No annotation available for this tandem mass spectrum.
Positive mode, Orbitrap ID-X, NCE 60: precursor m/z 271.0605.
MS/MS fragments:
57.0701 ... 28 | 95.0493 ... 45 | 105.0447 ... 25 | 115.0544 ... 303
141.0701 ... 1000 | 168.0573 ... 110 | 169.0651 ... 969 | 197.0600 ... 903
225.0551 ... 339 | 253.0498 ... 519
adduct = [M+H]+
formula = C15H10O5
class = Organoheterocyclic compounds > Benzoxepines
groups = phenol; benzene ring
name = Alternaphenol B
smiles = Cc1cc(O)c2c(=O)c3c(O)cccc3c(=O)oc2c1
